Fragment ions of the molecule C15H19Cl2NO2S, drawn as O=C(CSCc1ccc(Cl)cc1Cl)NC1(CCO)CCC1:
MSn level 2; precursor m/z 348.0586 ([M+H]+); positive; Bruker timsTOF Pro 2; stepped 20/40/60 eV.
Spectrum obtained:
**Dominant (30-100%)** 158.977
**Intermediate (5-30%)** 79.054, 81.070, 249.986, 348.059
CCS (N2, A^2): 169.6
